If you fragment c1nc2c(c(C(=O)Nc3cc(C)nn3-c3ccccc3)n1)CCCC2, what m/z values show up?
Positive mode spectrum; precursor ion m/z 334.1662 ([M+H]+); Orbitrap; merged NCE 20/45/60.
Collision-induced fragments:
mass/charge: 79.0538; 81.0331; 106.0646; 131.0600; 132.0442; 133.0756; 135.0913; 149.0819; 159.0551; 171.0677; 186.0910; 200.0816; 215.1295; 316.1557; 334.1661
rel. int.: 0.07; 0.02; 0.03; 0.05; 0.02; 0.11; 0.31; 0.02; 0.05; 0.02; 0.25; 0.69; 0.03; 0.02; 1.00
ann: C6H7+; -; -; C8H7N2+; C8H6NO+; C8H9N2+; C8H11N2+; -; C9H7N2O+; -; -; C11H10N3O+; -; C19H18N5+; C19H20N5O+
